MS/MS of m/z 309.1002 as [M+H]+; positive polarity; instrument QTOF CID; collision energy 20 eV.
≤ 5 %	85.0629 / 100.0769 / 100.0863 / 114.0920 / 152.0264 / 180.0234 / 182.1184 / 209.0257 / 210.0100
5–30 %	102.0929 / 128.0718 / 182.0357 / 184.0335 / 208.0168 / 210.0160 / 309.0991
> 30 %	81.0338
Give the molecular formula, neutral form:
C15H17ClN2O3
What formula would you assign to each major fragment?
208.0168 C10H7ClNO2+; 182.1184 C10H16NO2+; 128.0718 C6H10NO2+; 102.0929 C5H12NO+; 81.0338 C5H5O+
Structure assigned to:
4-chloro-N-[(furan-2-yl)methyl]-N-[(oxolan-2-yl)methyl]-1H-pyrrole-2-carboxamide
SMILES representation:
O=C(c1cc(Cl)c[nH]1)N(Cc1ccco1)CC1CCCO1
